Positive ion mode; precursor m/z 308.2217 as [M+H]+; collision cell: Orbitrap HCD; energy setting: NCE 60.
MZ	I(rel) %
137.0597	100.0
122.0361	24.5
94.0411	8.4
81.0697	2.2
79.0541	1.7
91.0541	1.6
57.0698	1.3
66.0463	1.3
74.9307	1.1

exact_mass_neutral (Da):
307.2147
Identify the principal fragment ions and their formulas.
137.0597 C8H9O2+, 122.0361 C7H6O2+, 94.0411 C6H6O+
Elemental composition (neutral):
C18H29NO3
Chemical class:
Methoxyphenols
Present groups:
amide, phenol, methoxy, benzene ring
Report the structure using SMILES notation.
COc1cc(CNC(=O)CCCCCCC(C)C)ccc1O
Structure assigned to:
Dihydrocapsaicin
Anyone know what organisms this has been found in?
Capsicum annuum, Capsicum pubescens
